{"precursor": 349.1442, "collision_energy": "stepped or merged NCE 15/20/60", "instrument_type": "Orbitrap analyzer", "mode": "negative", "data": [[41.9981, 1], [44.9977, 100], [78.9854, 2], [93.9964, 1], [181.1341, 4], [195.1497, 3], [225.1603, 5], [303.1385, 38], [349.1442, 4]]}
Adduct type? [M+HCOO]-. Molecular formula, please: C13H24N2O4S. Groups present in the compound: amide, sulfonamide, piperidine. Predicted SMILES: CC1CC(C(=O)NC2CCCN(S(C)(=O)=O)C2)CCO1.
